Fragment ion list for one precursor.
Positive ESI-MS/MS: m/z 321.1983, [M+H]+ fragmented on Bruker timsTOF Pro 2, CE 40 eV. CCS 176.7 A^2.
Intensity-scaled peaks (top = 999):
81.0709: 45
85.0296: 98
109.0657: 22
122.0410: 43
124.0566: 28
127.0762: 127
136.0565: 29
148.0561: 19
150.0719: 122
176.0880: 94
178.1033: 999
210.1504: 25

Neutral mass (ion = [M+H]+): 321.1983 - 1.0073 = 320.1910 Da.
21 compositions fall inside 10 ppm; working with C18H25FN2O2 (+3.2 ppm; RDBE 7).
Proposed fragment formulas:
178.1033 C11H13FN+, loss of C7H13NO2
176.0880 C11H11FN+, loss of C7H15NO2
150.0719 C9H9FN+, loss of C9H17NO2
127.0762 C7H11O2+, loss of C11H15FN2
85.0296 C4H5O2+, loss of C14H21FN2
Bond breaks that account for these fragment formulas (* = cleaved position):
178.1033 *C1CCCN(c2cccc(F)c2)C1
176.0880 *C1CCCN(c2cccc(F)c2)C1
127.0762 *C(=O)CCC1CCCO1
Annotation: c1(F)cccc(N2CCCC(NC(=O)CCC3CCCO3)C2)c1, C18H25FN2O2
